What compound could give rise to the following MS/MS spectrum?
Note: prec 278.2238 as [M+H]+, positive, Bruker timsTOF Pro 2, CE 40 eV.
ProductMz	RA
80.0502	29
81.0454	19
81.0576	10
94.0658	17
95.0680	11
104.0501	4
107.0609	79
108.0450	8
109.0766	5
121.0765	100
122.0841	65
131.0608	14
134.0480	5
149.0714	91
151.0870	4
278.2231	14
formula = C16H27N3O
smiles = N(CCCC)(CCCC)C(=O)C1CC1c1cncn1C
name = rac-(1R,2R)-N,N-dibutyl-2-(1-methyl-1H-imidazol-5-yl)cyclopropane-1-carboxamide
